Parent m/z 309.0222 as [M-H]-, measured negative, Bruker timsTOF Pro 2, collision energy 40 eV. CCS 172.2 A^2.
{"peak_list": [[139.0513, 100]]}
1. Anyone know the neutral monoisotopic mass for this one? 310.0291
2. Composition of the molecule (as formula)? C12H11ClN4O2S
3. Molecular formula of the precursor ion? C12H10ClN4O2S-
4. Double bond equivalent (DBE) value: 9
5. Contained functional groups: amide; pyridine; aryl chloride
6. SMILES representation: O=C(Nc1nc(-c2ncccc2Cl)ns1)C1CCCO1
